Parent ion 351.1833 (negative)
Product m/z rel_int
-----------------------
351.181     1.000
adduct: [M-H]-
formula: C20H24N4O2
groups: amide; benzene ring; pyrazole
smiles: Cc1oc(-c2ccc(NC(=O)CC(C)(C)C)cc2)nc1Cn1cccn1
name: 3,3-DIMETHYL-N-(4-{5-METHYL-4-[(1H-PYRAZOL-1-YL)METHYL]-1,3-OXAZOL-2-YL}PHENYL)BUTANAMIDE
instrument: Orbitrap ID-X
collision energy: 20% (normalized)
